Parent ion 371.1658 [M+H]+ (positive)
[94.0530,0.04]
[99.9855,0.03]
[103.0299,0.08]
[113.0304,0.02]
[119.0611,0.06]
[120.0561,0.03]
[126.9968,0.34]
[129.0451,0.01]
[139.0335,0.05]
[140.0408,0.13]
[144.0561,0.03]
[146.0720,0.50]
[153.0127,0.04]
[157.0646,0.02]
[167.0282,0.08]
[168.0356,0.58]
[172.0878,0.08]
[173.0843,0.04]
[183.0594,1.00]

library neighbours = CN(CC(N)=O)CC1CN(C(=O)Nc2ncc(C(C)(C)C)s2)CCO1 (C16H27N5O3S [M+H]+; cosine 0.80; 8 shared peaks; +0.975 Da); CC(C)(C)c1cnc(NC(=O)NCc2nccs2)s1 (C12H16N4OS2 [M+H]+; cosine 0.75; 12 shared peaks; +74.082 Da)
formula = C18H22N6OS
fragments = 183.0594 C8H11N2OS+; 172.0878 C10H10N3+; 167.0282 C7H7N2OS+; 146.0720 C8H8N3+; 140.0408 C6H8N2S+; 126.9968 C4H3N2OS+; 119.0611 C7H7N2+; 103.0299 C6H3N2+
groups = nitrile, urea, pyridine, piperazine, thiazole
smiles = CC(C)(C)c1cnc(NC(=O)N2CCN(c3ccc(C#N)cn3)CC2)s1
instrument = Bruker timsTOF Pro 2
collision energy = 60 eV
ccs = 186.2
